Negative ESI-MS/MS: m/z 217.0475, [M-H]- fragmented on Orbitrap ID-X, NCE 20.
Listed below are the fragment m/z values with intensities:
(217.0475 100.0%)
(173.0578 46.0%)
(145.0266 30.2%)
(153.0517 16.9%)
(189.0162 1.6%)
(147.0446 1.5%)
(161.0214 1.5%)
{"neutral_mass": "218.0555", "precursor_ion": "C10H8F3O2-", "fragments": "173.0578 C9H8F3-, 153.0517 C9H7F2-, 145.0266 C7H4F3-", "neutral_losses": "CO2 (carbon dioxide) to 173.0578", "formula": "C10H9F3O2", "rdbe": "5", "groups": "carboxylic acid; benzene ring; trifluoromethyl", "smiles": "O=C(O)CCc1cccc(C(F)(F)F)c1"}
